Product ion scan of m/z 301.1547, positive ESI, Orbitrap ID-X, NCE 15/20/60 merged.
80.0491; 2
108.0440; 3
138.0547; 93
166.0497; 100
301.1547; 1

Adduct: [M+H]+
Neutral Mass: 300.1474
Candidate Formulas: C17H20N2O3 (+0.1 ppm), C9H22ClFN6O2 (-0.9 ppm), C14H24ClF3O (+2.2 ppm), C10H26ClN4O2P (-2.6 ppm), C14H21FN2O4 (-3.7 ppm); 15 CHNOPSFCl formulas within 5 ppm
Formula: C17H20N2O3
Precursor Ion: C17H21N2O3+
Fragments: 166.0497 C8H8NO3+; 138.0547 C7H8NO2+; 108.0440 C6H6NO+
